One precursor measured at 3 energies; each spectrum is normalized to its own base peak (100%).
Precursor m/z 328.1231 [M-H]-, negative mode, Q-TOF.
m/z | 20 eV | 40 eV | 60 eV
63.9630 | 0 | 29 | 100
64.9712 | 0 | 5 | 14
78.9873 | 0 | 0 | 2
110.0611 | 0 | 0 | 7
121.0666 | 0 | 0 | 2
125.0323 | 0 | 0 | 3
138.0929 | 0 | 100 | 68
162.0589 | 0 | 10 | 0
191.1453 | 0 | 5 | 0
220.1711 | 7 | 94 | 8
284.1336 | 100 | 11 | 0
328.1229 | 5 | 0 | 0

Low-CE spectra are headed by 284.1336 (C14H22NO3S-); high-CE spectra are headed by 63.9630 (O2S-).
Question: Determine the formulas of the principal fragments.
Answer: 284.1336 C14H22NO3S-; 220.1711 C14H22NO-; 162.0589 C6H12NO2S-; 138.0929 C8H12NO-; 64.9712 HO2S-; 63.9630 O2S-
Question: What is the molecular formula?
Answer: C15H23NO5S
Question: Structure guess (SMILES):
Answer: O=C(O)C1(C(=O)NCC2CCS(=O)(=O)CC2)CC2(CCC2)C1
Question: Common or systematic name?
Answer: 2-{[(1,1-dioxo-1lambda6-thian-4-yl)methyl]carbamoyl}spiro[3.3]heptane-2-carboxylic acid
